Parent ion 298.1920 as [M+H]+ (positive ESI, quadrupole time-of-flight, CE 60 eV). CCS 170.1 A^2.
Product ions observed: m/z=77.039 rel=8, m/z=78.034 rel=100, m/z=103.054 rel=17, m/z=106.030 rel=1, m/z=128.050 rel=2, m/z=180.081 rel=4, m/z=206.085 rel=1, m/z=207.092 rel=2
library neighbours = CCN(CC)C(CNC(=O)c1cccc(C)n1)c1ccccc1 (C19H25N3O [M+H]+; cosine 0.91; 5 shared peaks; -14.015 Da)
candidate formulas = C18H23N3O (+2.1 ppm), C8H24FN9S (-4.1 ppm), C12H25F2N3O3 (-5.6 ppm); 15 CHNOPSFCl formulas within 10 ppm
formula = C18H23N3O
fragments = 103.054 C8H7+; 78.034 C5H4N+; 77.039 C6H5+
diagnostic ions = 77.039 = phenyl
name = N-[2-(diethylamino)-2-phenylethyl]pyridine-2-carboxamide
smiles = c1cccc(C(CNC(=O)c2ccccn2)N(CC)CC)c1
